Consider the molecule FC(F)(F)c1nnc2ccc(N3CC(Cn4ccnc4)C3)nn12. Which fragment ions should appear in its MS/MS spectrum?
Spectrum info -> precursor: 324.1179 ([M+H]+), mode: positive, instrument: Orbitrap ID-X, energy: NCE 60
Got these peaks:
109.076 (100.0) 196.043 (74.4) 253.043 (26.9) 81.045 (23.4) 236.074 (22.2) 41.039 (21.6)
69.045 (19.8) 68.049 (17.3) 141.026 (12.3) 216.049 (8.4)
